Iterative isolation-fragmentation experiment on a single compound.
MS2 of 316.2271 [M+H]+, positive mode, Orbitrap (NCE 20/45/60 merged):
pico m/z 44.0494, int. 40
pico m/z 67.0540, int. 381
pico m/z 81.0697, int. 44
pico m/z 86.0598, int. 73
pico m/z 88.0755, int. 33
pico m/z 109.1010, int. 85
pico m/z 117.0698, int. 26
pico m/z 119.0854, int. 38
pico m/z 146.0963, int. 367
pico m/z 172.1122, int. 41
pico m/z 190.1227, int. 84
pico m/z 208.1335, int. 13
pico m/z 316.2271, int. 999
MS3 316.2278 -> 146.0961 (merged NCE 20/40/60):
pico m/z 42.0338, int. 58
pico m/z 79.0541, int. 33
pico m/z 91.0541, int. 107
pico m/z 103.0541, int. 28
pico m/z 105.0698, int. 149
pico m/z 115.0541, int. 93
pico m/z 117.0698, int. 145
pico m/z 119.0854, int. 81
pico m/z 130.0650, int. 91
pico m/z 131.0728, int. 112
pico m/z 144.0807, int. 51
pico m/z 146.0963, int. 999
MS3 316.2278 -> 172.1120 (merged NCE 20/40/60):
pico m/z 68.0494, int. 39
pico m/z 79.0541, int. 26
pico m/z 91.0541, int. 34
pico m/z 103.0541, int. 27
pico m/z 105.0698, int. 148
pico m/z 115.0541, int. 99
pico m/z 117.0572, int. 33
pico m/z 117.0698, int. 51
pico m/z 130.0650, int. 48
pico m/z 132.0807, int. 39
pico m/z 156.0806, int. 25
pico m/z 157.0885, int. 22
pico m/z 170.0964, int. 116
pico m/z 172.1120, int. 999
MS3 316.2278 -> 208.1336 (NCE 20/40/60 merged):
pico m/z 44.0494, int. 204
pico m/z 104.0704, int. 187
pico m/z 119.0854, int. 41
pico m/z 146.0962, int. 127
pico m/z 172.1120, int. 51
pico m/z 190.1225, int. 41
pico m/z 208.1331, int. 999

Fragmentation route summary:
C20H30NO2+ -(C10H18O2)-> C10H12N+
C20H30NO2+ -(C8H16O2)-> C12H14N+
C20H30NO2+ -(C8H12)-> C12H18NO2+
Formula	C20H29NO2
Smiles	OC(COCC1CC2CCC1C2)CN1CCc2ccccc2C1
